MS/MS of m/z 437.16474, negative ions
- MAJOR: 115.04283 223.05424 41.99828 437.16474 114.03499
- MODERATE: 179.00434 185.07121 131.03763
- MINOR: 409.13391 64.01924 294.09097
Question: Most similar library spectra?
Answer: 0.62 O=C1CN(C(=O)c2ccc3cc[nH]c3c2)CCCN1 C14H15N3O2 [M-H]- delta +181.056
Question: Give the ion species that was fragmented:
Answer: [M-H]-
Question: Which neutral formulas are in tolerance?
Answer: C20H30ClF3N2OS (+0.2 ppm), C18H27ClN8OS (+0.7 ppm), C14H32ClFN4O6S (+1.2 ppm), C23H26N4O3S (-1.2 ppm), C14H28FN8O3PS (-1.5 ppm); 100 CHNOPSFCl formulas within 5 ppm
Question: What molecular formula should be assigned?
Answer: C23H26N4O3S
Question: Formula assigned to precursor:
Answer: C23H25N4O3S-
Question: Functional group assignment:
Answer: amide, sulfonamide, benzene ring, indole
Question: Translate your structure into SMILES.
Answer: CCn1c(C(=O)NCCc2c[nH]c3ccccc23)cc2cc(S(=O)(=O)N(C)C)ccc21
Question: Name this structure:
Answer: 5-(DIMETHYLSULFAMOYL)-1-ETHYL-N-[2-(1H-INDOL-3-YL)ETHYL]-1H-INDOLE-2-CARBOXAMIDE
Question: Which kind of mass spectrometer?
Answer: Orbitrap ID-X, MSn scans merged into one pseudo-MS2
Question: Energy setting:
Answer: stepped or merged NCE 20/30/40/60
